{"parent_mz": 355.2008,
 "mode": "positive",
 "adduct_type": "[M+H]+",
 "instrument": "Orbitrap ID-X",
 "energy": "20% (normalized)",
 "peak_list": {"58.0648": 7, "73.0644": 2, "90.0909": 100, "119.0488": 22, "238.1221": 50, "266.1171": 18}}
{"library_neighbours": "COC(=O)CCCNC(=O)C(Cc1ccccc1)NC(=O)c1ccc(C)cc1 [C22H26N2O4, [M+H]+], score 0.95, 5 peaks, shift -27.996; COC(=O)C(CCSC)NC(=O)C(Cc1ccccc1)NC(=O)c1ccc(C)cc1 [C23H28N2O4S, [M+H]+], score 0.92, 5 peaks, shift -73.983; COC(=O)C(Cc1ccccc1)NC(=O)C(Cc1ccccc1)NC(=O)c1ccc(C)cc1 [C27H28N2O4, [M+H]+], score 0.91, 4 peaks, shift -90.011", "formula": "C21H26N2O3", "fragments": "238.1221 C16H16NO+; 119.0488 C8H7O+; 90.0909 C4H12NO+", "smiles": "COCCCNC(=O)C(Cc1ccccc1)NC(=O)c1ccc(C)cc1"}
